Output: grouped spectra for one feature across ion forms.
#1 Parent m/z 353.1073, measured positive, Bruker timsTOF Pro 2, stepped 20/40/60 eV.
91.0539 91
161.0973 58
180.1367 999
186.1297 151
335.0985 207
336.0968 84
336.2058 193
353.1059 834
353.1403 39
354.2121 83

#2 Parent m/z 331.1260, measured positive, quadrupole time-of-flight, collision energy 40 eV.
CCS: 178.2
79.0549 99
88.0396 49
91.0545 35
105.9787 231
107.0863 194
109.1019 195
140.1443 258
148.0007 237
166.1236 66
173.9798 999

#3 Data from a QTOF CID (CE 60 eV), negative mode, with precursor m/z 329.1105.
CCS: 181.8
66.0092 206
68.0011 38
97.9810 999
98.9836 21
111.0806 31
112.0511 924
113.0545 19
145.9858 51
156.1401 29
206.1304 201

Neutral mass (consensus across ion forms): 330.1181 from 353.1073 as [M+Na]+; 330.1187 from 331.1260 as [M+H]+; 330.1178 from 329.1105 as [M-H]-
FORMULA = C13H22N4O2S2
FRAGMENTS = from the [M-H]- precursor, 145.9858 C3H4N3S2-; 111.0806 C7H11O-; 97.9810 C2N3S-
SMILES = CSc1nsc(NC(=O)N(C)CC2(O)CCCCCC2)n1
